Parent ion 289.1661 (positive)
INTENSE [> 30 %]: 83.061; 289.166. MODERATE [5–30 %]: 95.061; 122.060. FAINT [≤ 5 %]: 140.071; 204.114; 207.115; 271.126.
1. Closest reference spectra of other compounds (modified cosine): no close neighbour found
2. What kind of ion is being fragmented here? [M+H]+
3. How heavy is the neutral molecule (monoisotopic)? 288.1586
4. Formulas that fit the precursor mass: C15H20N4O2 (+0.7 ppm), C8H20N10S (-1.7 ppm), C12H21FN4O3 (-3.3 ppm), C10H20F4N4O (+5.2 ppm); 15 CHNOPSFCl formulas within 10 ppm
5. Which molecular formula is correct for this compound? C15H20N4O2
6. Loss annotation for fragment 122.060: C8H13N3O
7. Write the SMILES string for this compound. COc1ccc(C2OCCC2NCc2cncn2C)cn1
8. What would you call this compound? (2R,3S)-2-(6-methoxypyridin-3-yl)-N-[(1-methyl-1H-imidazol-5-yl)methyl]oxolan-3-amine
9. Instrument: Bruker timsTOF Pro 2
10. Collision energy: stepped 20/40/60 eV
11. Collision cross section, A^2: 162.2
